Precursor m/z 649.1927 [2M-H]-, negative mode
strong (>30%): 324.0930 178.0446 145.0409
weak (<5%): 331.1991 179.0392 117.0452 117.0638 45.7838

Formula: C16H15N5OS
Fragments: 324.0930 C16H14N5OS-, 178.0446 C8H8N3S-, 145.0409 C8H5N2O-
Groups: benzene ring; thiophene; imidazole; pyrimidine
Smiles: CCc1nc(NCc2ccc3[nH]c(=O)[nH]c3c2)c2ccsc2n1
Name: 5-[({2-ethylthieno[2,3-d]pyrimidin-4-yl}amino)methyl]-2,3-dihydro-1H-1,3-benzodiazol-2-one
Instrument: Bruker timsTOF Pro 2
Collision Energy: stepped 20/40/60 eV
Ccs: 265.8
